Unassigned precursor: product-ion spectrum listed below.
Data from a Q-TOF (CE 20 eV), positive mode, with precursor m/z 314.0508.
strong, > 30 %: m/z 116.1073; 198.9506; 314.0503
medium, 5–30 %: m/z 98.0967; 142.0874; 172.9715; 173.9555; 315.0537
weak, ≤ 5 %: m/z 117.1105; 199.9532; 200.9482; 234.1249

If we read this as [M+H]+, the neutral should be 314.0508 - 1.0073 = 313.0435 Da.
Elemental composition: C12H16BrN3O2, +3.0 ppm, RDBE 6.
Diagnostic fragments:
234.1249 C12H16N3O2+, loss of hydrogen bromide (BrH)
198.9506 C6H4BrN2O+, loss of C6H13NO
172.9715 C5H6BrN2+, loss of C7H11NO2
142.0874 C7H12NO2+, loss of C5H5BrN2
116.1073 C6H14NO+, loss of C6H3BrN2O
98.0967 C6H12N+, loss of C6H5BrN2O2
Compound: CC(O)C1CCN(C(=O)Nc2ccncc2Br)C1; Formula: C12H16BrN3O2
